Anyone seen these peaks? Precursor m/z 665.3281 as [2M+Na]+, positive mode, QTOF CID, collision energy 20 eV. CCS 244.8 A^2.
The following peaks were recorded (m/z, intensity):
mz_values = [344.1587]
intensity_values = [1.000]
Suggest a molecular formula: C16H23N3O4.
